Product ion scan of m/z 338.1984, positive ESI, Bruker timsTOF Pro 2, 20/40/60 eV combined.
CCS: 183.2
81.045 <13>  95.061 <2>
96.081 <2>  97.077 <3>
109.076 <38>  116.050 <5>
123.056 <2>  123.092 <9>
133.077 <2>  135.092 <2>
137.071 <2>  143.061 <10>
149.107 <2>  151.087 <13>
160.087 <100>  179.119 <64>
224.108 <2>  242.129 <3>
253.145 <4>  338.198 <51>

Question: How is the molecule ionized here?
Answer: [M+H]+
Question: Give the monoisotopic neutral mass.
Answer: 337.1903
Question: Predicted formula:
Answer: C19H23N5O
Question: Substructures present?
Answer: benzene ring, pyrazole, pyrimidine
Question: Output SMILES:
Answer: CCn1cc(C2OCCCC2Nc2ncnc3c(C)cccc23)cn1
